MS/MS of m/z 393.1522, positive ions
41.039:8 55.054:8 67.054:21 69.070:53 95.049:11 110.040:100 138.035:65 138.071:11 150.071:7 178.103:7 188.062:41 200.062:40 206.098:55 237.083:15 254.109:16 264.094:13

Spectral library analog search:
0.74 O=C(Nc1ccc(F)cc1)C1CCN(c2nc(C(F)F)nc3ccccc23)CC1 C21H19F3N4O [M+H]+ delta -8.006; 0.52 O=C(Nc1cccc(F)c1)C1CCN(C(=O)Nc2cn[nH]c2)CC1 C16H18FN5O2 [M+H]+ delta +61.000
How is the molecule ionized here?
[M+H]+
What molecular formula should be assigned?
C22H18F2N4O
Functional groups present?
amide; nitrile; benzene ring; pyridine; piperidine; aryl fluoride
Canonical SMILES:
N#Cc1cnc2ccc(F)cc2c1N1CCC(C(=O)Nc2ccc(F)cc2)CC1
What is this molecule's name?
1-(3-cyano-6-fluoroquinolin-4-yl)-N-(4-fluorophenyl)piperidine-4-carboxamide
MS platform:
Orbitrap ID-X
CE:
NCE 60%
